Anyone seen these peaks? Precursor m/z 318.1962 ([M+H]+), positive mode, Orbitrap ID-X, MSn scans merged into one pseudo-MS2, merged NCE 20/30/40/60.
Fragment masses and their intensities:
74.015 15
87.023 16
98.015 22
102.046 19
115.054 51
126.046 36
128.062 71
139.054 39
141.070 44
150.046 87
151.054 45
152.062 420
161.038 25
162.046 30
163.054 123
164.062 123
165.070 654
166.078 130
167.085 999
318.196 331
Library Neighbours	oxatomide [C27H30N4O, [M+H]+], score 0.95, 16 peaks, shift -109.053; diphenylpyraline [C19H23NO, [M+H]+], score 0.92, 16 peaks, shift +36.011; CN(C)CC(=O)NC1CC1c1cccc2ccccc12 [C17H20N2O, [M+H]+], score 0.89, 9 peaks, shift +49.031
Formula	C21H23N3
Fragments	167.085 C13H11+, 166.078 C13H10+, 165.070 C13H9+
Groups	tertiary amine, benzene ring, pyrazole
Smiles	Cc1cnn(CC2CN(C(c3ccccc3)c3ccccc3)C2)c1
